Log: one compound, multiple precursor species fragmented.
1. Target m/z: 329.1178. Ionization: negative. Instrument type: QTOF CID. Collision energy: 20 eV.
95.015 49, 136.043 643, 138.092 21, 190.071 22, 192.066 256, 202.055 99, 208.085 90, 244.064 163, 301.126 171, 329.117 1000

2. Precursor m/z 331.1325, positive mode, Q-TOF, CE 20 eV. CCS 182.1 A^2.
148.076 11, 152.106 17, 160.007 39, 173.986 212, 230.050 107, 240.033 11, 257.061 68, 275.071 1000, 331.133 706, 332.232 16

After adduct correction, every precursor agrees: 330.1251 from 329.1178 as [M-H]-; 330.1252 from 331.1325 as [M+H]+.
Formula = C14H22N2O5S
Fragments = from the [M+H]+ precursor, 275.071 C10H15N2O5S+, 257.061 C10H13N2O4S+, 230.050 C9H12NO4S+, 173.986 C5H4NO4S+, 160.007 C5H6NO3S+
Smiles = CCC1(O)CN(C(=O)c2ccc(S(=O)(=O)NC(C)(C)C)o2)C1
